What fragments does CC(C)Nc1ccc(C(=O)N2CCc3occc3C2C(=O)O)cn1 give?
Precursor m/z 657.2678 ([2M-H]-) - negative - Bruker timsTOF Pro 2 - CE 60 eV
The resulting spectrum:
Mass	284.141	282.125	243.114	242.094	120.046	135.094	163.088
I(rel)	100	13	8	6	4	3	3
label	C16H18N3O2-	C16H16N3O2-	-	C13H12N3O2-	C7H6NO-	C8H11N2-	C9H11N2O-
CCS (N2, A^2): 239.8
